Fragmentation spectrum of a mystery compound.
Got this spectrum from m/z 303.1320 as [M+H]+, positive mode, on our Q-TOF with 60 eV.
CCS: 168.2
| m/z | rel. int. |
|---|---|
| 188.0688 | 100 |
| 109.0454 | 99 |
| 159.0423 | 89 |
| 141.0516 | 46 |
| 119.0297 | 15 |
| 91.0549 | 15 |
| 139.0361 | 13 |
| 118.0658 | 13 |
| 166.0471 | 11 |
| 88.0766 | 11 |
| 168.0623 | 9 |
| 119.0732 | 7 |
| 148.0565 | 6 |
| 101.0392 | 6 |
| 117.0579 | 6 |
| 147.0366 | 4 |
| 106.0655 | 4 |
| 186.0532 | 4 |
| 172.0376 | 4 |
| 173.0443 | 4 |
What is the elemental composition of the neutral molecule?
C14H17F3N2O2
Which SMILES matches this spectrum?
Cc1ccc(C(F)(F)F)cc1NCC(=O)N1CCOCC1
